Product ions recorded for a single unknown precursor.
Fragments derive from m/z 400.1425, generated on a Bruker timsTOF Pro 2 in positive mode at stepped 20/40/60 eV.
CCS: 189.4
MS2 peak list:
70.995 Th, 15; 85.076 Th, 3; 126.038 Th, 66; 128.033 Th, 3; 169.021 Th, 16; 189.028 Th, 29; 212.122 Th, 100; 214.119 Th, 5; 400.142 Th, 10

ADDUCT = [M+H]+
FORMULA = C17H20F3N5OS
SMILES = CCc1nc(CN2CCN(C(=O)Nc3ccc(C(F)(F)F)nc3)CC2)cs1
